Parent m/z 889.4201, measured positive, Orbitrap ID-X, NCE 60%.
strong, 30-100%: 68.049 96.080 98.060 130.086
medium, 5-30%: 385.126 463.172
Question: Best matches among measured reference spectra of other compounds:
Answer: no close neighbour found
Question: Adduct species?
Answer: [M+H]+
Question: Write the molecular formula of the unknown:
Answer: C49H54F2N8O6
Question: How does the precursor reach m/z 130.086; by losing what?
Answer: C43H43F2N7O4
Question: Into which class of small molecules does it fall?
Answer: Fluorenes
Question: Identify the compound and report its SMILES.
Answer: COC(=O)NC(C(=O)N1CC2(CC2)CC1c1ncc(-c2ccc3c(c2)C(F)(F)c2cc(-c4ccc5nc(C6C7CCC(C7)N6C(=O)C(NC(=O)OC)C(C)C)[nH]c5c4)ccc2-3)[nH]1)C(C)C
Question: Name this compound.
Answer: Ledipasvir
